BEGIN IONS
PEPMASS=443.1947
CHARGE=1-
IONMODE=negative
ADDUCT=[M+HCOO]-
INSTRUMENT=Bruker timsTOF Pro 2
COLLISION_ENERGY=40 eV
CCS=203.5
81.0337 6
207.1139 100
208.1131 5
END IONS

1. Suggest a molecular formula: C21H26N4O4
2. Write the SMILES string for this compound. CC(=O)Nc1ccc(CNC(=O)N2CCC(NC(=O)c3ccoc3C)CC2)cc1
